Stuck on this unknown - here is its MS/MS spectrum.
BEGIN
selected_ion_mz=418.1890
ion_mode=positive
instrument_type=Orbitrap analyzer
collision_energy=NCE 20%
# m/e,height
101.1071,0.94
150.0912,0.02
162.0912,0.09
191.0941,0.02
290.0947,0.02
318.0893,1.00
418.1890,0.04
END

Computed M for [M+H]+: 418.1890 - 1.0073 = 417.1817
Of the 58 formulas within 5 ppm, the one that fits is C22H28ClN3O3 (-0.5 ppm, RDBE 10).
Assigned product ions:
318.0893 C17H17ClNO3+, loss of C5H12N2
162.0912 C10H12NO+, loss of C12H17ClN2O2
101.1071 C5H13N2+, loss of C17H16ClNO3
Pretty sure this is COc1ccc(C(CNC(=O)COc2ccc(Cl)cc2)N2CCN(C)CC2)cc1 - formula checks out as C22H28ClN3O3.
